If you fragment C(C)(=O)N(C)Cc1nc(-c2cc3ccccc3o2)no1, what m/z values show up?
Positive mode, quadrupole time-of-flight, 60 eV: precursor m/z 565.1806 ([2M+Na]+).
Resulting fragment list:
{136.0372,100% 114.0554,35% 86.0611,13% 105.0330,2% 115.0752,2%}
Ion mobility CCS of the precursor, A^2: 216.1
